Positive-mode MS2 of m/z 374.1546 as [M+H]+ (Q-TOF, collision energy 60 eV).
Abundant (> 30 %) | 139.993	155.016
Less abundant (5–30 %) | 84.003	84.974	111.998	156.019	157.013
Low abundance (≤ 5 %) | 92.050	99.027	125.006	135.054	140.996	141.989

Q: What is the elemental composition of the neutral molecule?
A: C19H23N3O3S
Q: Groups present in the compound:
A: amide; methoxy; pyridine; piperidine; thiophene
Q: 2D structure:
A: COc1cc(C)sc1C(=O)N1CCCC(C(=O)Nc2ccc(C)cn2)C1
Q: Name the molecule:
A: 1-(3-methoxy-5-methylthiophene-2-carbonyl)-N-(5-methylpyridin-2-yl)piperidine-3-carboxamide
